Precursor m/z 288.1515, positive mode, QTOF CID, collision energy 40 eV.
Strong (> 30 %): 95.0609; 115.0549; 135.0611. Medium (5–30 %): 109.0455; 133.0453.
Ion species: [M+H]+. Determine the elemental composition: C16H18FN3O. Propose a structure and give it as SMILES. CN(Cc1nccn1C)C(=O)C1(c2ccc(F)cc2)CC1.
